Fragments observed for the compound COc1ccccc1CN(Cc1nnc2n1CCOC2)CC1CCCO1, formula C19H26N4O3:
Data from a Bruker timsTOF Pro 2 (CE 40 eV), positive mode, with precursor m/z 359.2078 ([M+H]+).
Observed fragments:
Major (> 30 %):
121.065 [C8H9O+]
Moderate (5–30 %):
91.055 [C7H7+]	93.070 [C7H9+]
Minor (≤ 5 %):
234.149 [C14H20NO2+]
